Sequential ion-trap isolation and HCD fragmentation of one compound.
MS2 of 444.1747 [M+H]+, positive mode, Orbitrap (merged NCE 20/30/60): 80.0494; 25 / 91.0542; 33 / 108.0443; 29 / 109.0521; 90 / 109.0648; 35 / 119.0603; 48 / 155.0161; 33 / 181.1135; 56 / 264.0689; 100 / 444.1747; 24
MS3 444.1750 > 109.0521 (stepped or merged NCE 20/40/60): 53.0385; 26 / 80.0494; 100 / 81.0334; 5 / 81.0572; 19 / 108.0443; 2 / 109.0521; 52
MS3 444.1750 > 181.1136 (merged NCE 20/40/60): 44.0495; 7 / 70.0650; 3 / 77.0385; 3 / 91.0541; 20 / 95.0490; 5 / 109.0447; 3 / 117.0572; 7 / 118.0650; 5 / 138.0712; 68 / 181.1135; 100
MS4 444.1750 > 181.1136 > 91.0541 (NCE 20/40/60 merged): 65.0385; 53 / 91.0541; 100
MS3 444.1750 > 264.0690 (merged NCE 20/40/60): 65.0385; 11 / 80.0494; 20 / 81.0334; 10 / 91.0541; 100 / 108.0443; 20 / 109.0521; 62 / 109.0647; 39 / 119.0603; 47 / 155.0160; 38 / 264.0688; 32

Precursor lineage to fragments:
C23H27FN3O3S+ -(C17H20FN2O2S)-> C6H7NO+
C23H27FN3O3S+ -(C13H13NO3S)-> C10H14FN2+ -(C3H7FN2)-> C7H7+
C23H27FN3O3S+ -(C10H13FN2)-> C13H14NO3S+
1. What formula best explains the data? C23H26FN3O3S
2. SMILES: Cc1ccc(S(=O)(=O)NCC(c2ccco2)N2CCN(c3ccccc3F)CC2)cc1
